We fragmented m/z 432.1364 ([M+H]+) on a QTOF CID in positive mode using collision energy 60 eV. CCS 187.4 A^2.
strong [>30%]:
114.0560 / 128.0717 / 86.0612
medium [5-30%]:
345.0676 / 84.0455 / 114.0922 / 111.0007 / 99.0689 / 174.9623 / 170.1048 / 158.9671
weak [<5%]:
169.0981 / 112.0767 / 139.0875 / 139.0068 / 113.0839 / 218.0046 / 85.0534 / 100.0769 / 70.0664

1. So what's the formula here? C18H26ClN3O5S
2. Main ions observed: 345.0676 C14H18ClN2O4S+, 174.9623 C6H4ClO2S+, 128.0717 C6H10NO2+, 114.0922 C6H12NO+, 114.0560 C5H8NO2+, 99.0689 C5H9NO+, 86.0612 C4H8NO+, 84.0455 C4H6NO+
3. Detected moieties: amide; tertiary amine; sulfonamide; benzene ring; morpholine; aryl chloride
4. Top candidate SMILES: CN(CCN1CCOCC1)C(=O)C1CN(S(=O)(=O)c2ccccc2Cl)CCO1
